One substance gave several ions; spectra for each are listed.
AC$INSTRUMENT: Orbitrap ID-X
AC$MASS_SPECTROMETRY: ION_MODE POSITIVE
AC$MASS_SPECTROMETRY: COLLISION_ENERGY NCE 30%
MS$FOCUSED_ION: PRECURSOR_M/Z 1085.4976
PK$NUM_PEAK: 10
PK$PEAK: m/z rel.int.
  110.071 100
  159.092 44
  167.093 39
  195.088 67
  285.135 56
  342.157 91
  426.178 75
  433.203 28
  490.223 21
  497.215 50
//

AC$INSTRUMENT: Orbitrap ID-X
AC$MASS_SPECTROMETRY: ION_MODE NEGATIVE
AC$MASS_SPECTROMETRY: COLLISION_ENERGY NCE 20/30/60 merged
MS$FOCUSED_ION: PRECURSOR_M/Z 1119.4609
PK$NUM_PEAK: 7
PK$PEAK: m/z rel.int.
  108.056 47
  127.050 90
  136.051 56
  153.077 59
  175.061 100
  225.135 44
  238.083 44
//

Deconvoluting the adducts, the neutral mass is 1084.4903 from 1085.4976 as [M+H]+; 1084.4915 from 1119.4609 as [M+Cl]-.
Question: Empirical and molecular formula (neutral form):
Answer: C51H68N14O11S
Question: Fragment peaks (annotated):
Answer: from the [M+H]+ precursor, 490.223 C22H32N7O4S+; 159.092 C10H11N2+; 110.071 C5H8N3+
Question: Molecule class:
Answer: Organic acids and derivatives / Carboxylic acids and derivatives
Question: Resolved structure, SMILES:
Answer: CSCCC(NC(=O)C(Cc1ccccc1)NC(=O)C(Cc1cnc[nH]1)NC(=O)CNC(=O)C(NC(=O)C(C)NC(=O)C(Cc1c[nH]c2ccccc12)NC(=O)C(CCC(N)=O)NC(=O)C1CCC(=O)N1)C(C)C)C(N)=O
Question: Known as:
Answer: litorin
Question: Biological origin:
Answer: Litoria aurea
